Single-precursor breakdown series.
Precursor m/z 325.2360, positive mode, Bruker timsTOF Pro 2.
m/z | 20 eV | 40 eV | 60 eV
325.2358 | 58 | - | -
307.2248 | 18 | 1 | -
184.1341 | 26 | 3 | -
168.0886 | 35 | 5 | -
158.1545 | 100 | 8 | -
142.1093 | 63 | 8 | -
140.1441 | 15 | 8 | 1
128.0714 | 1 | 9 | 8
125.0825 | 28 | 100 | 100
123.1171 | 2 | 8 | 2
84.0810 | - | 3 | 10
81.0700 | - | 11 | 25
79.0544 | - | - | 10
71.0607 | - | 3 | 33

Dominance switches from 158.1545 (C9H20NO+) to 125.0825 (C5H9N4+) across the collision energy range.
By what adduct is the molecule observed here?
[M+H]+
Chemical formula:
C15H28N6O2
Compound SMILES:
O=C(NCc1nnc(N(C)C)[nH]1)N1CCCC1(CO)CC(C)C
